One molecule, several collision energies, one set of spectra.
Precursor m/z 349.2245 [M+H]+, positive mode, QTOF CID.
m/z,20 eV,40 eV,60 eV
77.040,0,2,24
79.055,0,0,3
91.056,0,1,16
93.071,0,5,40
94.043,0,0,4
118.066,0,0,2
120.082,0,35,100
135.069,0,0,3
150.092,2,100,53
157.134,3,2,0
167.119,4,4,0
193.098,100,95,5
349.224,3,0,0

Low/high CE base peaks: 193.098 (C10H13N2O2+) / 120.082 (C8H10N+).
Can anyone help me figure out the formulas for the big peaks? 193.098 C10H13N2O2+; 150.092 C9H12NO+; 120.082 C8H10N+; 91.056 C7H7+
Best-fit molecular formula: C18H28N4O3
Propose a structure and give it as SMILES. c1(OC)c(C)cnc(CNC(=O)NCCC(=O)NC2CCCC2)c1C
